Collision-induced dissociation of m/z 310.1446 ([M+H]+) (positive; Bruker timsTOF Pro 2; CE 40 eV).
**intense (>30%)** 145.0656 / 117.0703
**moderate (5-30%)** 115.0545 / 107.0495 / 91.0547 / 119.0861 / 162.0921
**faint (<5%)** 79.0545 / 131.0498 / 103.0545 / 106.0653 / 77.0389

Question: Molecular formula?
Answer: C19H19NO3
Question: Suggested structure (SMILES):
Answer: O=C(O)CC(NC(=O)c1cccc2c1CCC2)c1ccccc1
